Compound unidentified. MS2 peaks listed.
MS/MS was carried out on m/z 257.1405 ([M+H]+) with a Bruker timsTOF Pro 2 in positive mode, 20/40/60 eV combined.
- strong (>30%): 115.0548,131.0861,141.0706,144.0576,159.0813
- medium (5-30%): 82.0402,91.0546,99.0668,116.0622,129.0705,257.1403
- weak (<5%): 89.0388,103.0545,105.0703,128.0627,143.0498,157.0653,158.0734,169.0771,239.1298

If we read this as [M+H]+, the neutral should be 257.1405 - 1.0073 = 256.1332 Da.
A 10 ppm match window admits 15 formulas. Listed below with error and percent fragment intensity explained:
C11H17FN4O2 -1.3 ppm, 43%
C14H16N4O +3.2 ppm, 93%
C7H13FN10 +9.2 ppm, 57%
In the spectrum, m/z 159.0813 is attributed to C11H11O+ from C14H16N4O, which C7H13FN10 cannot reproduce.
Of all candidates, C14H16N4O explains the product ions best (+3.2 ppm, RDBE 9).
Proposed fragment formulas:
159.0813 C11H11O+, loss of C3H6N4
141.0706 C11H9+, loss of C3H8N4O
131.0861 C10H11+, loss of C4H6N4O
116.0622 C9H8+, loss of C5H9N4O
115.0548 C9H7+, loss of C5H10N4O
Identified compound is 2-(2-methylphenyl)-N-[(4H-1,2,4-triazol-3-yl)methyl]cyclopropane-1-carboxamide; C14H16N4O; Cc1ccccc1C1CC1C(=O)NCc1nnc[nH]1
